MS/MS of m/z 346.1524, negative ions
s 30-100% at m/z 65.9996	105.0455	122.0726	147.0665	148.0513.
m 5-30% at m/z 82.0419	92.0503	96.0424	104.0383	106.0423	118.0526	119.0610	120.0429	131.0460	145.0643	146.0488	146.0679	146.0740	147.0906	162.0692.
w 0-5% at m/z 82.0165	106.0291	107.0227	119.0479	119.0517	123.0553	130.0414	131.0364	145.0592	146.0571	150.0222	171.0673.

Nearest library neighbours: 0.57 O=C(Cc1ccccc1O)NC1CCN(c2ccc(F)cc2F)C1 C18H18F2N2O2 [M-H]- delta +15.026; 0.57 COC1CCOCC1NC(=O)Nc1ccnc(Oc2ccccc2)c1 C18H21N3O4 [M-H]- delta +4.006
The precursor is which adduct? [M-H]-
Formula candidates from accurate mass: C16H21N5O4 (+0.9 ppm), C16H29NO3S2 (+2.3 ppm), C13H25ClF3N3O2 (+2.7 ppm), C9H26FN7O2S2 (+6.7 ppm), C11H27FN3O6P (-7.1 ppm); 46 CHNOPSFCl formulas within 10 ppm
Proposed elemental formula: C16H21N5O4
Substructure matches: ester; amide; pyrazole; pyrimidine
Propose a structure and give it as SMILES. CCCOC(=O)CCNC(=O)c1cc(=O)n(-c2nc(C)cc(C)n2)[nH]1
Identified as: propyl 3-{[1-(4,6-dimethylpyrimidin-2-yl)-5-oxo-2,5-dihydro-1H-pyrazol-3-yl]formamido}propanoate
Instrument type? Bruker timsTOF Pro 2
Energy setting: 60 eV
CCS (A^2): 187.8
